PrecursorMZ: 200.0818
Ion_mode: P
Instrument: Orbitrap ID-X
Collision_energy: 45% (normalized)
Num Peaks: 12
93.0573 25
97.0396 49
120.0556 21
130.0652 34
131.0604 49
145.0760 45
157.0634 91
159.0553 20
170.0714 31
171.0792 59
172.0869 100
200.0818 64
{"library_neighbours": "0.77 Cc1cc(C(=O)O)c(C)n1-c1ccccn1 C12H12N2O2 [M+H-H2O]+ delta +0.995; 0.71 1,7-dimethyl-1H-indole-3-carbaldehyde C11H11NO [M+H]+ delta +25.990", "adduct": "[M+H-H2O]+", "formula": "C11H11N3O2", "smiles": "Cc1cc(C(=O)O)c(C)n1-c1ncccn1"}
